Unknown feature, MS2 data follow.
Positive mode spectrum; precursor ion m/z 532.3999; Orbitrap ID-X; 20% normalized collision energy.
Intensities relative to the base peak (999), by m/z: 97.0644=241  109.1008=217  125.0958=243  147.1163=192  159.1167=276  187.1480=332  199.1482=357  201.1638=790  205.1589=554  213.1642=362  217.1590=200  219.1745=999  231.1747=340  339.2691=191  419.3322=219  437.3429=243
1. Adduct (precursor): [M+NH4]+
2. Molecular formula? C32H50O5
3. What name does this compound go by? Alisol B 23-acetate
4. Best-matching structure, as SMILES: CC(=O)OC(CC(C)C1=C2CC(O)C3C4(C)CCC(=O)C(C)(C)C4CCC3(C)C2(C)CC1)C1OC1(C)C
